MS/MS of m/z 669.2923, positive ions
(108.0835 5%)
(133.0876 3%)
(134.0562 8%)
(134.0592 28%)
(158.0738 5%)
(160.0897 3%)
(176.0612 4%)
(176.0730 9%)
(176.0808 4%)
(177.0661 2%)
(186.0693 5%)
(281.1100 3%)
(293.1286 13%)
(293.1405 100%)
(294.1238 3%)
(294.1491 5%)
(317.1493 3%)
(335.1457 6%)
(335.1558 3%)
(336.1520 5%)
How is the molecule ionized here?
[2M+H]+
From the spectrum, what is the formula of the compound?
C19H18N4O2
Canonical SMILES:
CC(=O)N(C)c1ccc(C(=O)Nc2ccc(-c3cc[nH]n3)cc2)cc1
Can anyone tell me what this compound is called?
4-(N-methylacetamido)-N-[4-(1H-pyrazol-3-yl)phenyl]benzamide
Instrument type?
Bruker timsTOF Pro 2
Which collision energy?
60 eV
CCS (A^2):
263.5
